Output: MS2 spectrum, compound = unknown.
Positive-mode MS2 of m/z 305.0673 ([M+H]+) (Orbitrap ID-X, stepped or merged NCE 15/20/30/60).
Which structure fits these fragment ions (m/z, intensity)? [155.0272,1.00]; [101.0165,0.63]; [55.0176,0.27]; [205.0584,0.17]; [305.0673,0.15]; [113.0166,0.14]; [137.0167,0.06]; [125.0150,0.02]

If [M+H]+ is correct, the neutral compound is 305.0673 - 1.0073 = 304.0600 Da.
Taking C11H11F3N4OS from the 34 candidates at 5 ppm (-1.8 ppm error, RDBE 7).
Annotated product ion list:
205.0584 C8H8F3N2O+, loss of C3H4N2S
155.0272 C6H7N2OS+, loss of C5H5F3N2
113.0166 C4H5N2S+, loss of C7H7F3N2O
101.0165 C3H5N2S+, loss of C8H7F3N2O
55.0176 C3H3O+, loss of C8H9F3N4S
Compound: c1cnc(NC(=O)CCn2nc(C(F)(F)F)cc2C)s1; Formula: C11H11F3N4OS
